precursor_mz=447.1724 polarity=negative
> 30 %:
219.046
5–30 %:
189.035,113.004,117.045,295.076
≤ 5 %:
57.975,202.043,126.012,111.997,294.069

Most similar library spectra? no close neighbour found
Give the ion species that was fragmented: [M-H]-
What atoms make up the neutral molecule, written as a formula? C22H24N8OS
What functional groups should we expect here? phenol; thioether; benzene ring
Which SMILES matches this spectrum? CN(C)c1nc(N)nc(CSc2nnc(CCc3ccccc3O)n2-c2ccccc2)n1
Which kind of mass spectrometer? Orbitrap ID-X
Which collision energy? 30% (normalized)
